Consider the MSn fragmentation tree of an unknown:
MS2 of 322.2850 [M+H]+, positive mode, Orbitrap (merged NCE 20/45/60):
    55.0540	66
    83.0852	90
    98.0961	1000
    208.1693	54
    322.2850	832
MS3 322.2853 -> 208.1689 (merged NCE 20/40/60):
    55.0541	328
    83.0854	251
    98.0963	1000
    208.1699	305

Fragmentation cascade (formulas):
C19H36N3O+ -(C6H14N2)-> C13H22NO+
Formula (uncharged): C19H35N3O
Give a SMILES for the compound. CC1CN(C)CCN1CC1CCN(C(=O)CC2CCCC2)CC1
